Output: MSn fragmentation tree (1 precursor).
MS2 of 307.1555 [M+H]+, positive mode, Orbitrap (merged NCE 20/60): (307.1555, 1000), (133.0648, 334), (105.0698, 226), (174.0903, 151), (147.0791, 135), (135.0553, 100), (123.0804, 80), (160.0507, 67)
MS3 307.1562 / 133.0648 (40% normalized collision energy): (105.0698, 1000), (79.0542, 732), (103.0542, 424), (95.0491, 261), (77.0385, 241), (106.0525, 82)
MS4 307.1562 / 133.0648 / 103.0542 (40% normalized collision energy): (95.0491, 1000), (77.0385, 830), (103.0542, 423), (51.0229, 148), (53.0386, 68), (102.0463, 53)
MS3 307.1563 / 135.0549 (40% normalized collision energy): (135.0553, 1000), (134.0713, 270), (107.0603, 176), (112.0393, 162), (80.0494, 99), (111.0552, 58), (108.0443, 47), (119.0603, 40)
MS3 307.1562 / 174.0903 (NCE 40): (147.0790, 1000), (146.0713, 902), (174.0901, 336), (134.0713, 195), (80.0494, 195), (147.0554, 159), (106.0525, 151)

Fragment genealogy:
C18H19N4O+, minus C9H10N4 gives C9H9O+, minus CH2O gives C8H7+
FORMULA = C18H18N4O
SMILES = Cc1ccc(C)c(C(=O)Nc2ccc(-n3ccnc3C)nc2)c1
